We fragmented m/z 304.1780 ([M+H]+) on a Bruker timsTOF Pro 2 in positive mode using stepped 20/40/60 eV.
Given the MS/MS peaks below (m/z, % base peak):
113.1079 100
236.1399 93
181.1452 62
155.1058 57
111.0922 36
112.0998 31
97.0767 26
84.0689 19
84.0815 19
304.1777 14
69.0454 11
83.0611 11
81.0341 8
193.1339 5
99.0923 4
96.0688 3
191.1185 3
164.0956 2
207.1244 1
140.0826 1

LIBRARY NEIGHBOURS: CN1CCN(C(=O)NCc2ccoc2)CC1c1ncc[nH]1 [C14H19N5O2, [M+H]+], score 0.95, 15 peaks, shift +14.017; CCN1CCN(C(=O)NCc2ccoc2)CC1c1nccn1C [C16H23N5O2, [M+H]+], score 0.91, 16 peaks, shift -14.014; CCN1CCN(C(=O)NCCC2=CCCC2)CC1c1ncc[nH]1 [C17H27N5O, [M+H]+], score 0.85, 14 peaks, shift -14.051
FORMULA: C15H21N5O2
PRECURSOR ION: C15H22N5O2+
RDBE: 8
SMILES: CCN1CCN(C(=O)NCc2ccoc2)CC1c1ncc[nH]1
